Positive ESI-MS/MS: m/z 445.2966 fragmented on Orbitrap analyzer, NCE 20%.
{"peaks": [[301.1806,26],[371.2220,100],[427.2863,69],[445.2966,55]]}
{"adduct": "[M+H-2H2O]+", "candidate_formulas": "C19H42FN8O3P (+0.6 ppm), C24H45FO8 (+1.3 ppm), C27H44O7 (+3.6 ppm); 40 CHNOPSFCl formulas within 5 ppm", "formula": "C27H44O7", "fragments": "427.2863 C27H39O4+; 371.2220 C23H31O4+; 301.1806 C19H25O3+", "name": "20-HYDROXYECDYSONE", "smiles": "CC(C)(O)CCC(O)C(C)(O)C1CCC2(O)C3=CC(=O)C4CC(O)C(O)CC4(C)C3CCC12C"}
